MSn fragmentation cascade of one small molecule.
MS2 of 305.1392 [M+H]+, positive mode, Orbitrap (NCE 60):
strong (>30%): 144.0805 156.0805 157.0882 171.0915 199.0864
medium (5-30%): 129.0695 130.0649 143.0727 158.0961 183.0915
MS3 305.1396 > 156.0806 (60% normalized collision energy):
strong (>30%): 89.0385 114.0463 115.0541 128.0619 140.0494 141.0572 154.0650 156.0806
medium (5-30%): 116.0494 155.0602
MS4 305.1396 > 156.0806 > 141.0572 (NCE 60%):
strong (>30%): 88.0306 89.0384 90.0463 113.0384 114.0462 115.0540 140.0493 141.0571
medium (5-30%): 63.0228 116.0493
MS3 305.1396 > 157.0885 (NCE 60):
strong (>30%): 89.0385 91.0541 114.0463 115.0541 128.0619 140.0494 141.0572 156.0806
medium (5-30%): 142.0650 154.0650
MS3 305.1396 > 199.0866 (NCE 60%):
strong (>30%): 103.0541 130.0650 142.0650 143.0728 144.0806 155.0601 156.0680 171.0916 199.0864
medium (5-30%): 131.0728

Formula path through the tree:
C18H17N4O+ -(C7H7N3O)-> C11H10N+ -(CH3)-> C10H7N+
C18H17N4O+ -(C7H6N3O)-> C11H11N+
C18H17N4O+ -(C6H6N2)-> C12H11N2O+
FORMULA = C18H16N4O
SMILES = Cc1ccc2nc(C)c(C(=O)NN=Cc3cccnc3)cc2c1
